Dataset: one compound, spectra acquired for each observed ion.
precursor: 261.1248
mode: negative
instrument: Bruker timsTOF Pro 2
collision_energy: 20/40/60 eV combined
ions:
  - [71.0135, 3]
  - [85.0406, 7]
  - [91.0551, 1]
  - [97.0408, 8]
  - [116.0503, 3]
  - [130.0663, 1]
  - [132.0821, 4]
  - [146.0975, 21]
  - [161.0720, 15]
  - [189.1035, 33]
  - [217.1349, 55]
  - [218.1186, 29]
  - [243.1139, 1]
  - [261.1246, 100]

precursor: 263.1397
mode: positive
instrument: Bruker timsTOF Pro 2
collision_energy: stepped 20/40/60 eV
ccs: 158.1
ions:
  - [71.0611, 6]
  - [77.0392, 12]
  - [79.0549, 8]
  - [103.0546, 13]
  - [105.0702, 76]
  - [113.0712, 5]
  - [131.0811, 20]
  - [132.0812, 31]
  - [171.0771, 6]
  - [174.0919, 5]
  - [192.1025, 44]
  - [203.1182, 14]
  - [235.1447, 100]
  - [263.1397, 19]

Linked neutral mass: 262.1321 from 261.1248 as [M-H]-, 262.1324 from 263.1397 as [M+H]+
formula	C14H18N2O3
fragments	from the [M-H]- precursor, 218.1186 C13H16NO2-; 217.1349 C13H17N2O-; 189.1035 C11H13N2O-; 161.0720 C9H9N2O-; 146.0975 C10H12N-
smiles	Cc1ccccc1C1C(=O)NCCN1CCC(=O)O
